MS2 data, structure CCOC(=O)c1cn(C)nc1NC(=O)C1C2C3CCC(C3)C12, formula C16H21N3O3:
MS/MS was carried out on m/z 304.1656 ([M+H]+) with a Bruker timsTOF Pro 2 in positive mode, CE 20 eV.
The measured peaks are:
[79.055 15% | 107.086 12% | 117.071 3% | 135.081 100% | 170.093 19% | 258.124 18% | 304.166 27%]
